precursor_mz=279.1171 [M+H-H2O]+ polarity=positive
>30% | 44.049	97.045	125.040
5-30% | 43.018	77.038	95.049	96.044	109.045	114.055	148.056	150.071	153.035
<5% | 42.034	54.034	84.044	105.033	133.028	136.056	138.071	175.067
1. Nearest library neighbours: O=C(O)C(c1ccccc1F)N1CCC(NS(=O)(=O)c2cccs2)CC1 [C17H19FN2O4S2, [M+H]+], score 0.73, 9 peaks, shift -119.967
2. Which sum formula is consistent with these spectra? C14H20N2O3S
3. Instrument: Orbitrap ID-X
4. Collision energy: NCE 60%
